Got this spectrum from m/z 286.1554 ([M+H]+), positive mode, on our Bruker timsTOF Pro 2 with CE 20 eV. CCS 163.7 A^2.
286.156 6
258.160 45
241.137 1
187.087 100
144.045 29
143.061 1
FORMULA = C16H19N3O2
PRECURSOR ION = C16H20N3O2+
GROUPS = amide; lactam; benzene ring; indole; piperazine
SMILES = CC(C)C1C(=O)NCCN1C(=O)c1cccc2cc[nH]c12
NAME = 4-(1H-indole-7-carbonyl)-3-(propan-2-yl)piperazin-2-one
